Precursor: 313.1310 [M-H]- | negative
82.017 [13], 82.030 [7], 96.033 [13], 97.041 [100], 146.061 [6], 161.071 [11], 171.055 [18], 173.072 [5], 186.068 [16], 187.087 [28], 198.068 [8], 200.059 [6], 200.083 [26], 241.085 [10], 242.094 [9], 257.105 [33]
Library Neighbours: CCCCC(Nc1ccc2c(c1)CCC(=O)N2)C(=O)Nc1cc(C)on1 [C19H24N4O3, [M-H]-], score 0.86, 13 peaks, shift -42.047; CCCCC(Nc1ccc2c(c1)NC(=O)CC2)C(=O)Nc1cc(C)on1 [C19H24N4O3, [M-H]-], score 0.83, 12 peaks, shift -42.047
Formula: C16H18N4O3
Fragments: 257.105 C13H13N4O2-; 200.083 C11H10N3O-; 187.087 C11H11N2O-; 171.055 C10H7N2O-; 97.041 C4H5N2O-
Smiles: Cc1cc(NC(=O)C(C)Nc2ccc3c(c2)NC(=O)CC3)no1
Instrument: Bruker timsTOF Pro 2
Collision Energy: 40 eV
Ccs: 185.6
